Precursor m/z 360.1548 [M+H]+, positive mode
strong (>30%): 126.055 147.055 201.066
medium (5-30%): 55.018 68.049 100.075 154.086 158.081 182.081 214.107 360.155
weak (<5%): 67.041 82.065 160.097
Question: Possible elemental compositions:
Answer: C18H21N3O5 (-1.7 ppm), C19H22FN3OS (+2.1 ppm), C11H27ClN5O4P (-3.9 ppm); 33 CHNOPSFCl formulas within 5 ppm
Question: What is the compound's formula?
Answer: C18H21N3O5
Question: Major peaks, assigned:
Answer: 214.107 C10H16NO4+, 201.066 C11H9N2O2+, 158.081 C7H12NO3+, 154.086 C8H12NO2+, 147.055 C8H7N2O+, 126.055 C6H8NO2+, 100.075 C5H10NO+, 55.018 C3H3O+
Question: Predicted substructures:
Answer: ester, amide, methoxy, benzene ring, pyrrolidine, pyrimidine
Question: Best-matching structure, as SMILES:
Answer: COC(=O)C1CC(OC)CN1C(=O)CCn1cnc2ccccc2c1=O
Question: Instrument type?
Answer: Orbitrap ID-X
Question: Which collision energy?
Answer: NCE 20/30/60 merged
